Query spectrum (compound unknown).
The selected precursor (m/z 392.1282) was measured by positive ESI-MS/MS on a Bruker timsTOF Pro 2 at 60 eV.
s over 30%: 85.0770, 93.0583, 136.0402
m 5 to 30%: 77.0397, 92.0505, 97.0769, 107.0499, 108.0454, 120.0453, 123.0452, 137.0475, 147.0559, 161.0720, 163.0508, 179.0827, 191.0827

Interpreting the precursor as [M+H]+ gives M = 392.1282 - 1.0073, i.e. 391.1209 Da.
Formula: C18H21N3O5S, +1.9 ppm, RDBE 10 (one of 133 candidates at 10 ppm).
Assigned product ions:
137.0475 C7H7NO2+, loss of C11H15N2O3S
136.0402 C7H6NO2+, loss of C11H16N2O3S
108.0454 C6H6NO+, loss of C12H16N2O4S
97.0769 C5H9N2+, loss of C13H13NO5S
93.0583 C6H7N+, loss of C12H15N2O5S
92.0505 C6H6N+, loss of C12H16N2O5S
85.0770 C4H9N2+, loss of C14H13NO5S
Observed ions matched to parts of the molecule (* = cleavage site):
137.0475 *Cc1ncccc1C(=O)O
136.0402 *Cc1ncccc1C(=O)O
108.0454 *C(=O)c1cccnc1*
97.0769 *CN1CCN(*)CC1
Pretty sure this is COc1ccc(S(=O)(=O)N2CCN(Cc3ncccc3C(=O)O)CC2)cc1 - formula checks out as C18H21N3O5S.
